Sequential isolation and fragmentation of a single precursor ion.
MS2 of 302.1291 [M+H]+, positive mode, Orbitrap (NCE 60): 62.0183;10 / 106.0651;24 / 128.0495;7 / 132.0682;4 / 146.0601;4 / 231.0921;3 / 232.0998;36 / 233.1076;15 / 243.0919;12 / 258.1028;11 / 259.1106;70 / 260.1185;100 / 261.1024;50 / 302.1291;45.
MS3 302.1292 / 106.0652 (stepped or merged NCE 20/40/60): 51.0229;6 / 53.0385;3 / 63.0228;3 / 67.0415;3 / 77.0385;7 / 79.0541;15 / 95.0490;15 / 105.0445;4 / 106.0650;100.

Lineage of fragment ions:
C19H16N3O+, minus C12H8N2O gives C7H8N+
What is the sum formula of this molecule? C19H15N3O
Structure, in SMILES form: CC(=O)Nc1ccc(-c2cn3ccc4ccccc4c3n2)cc1
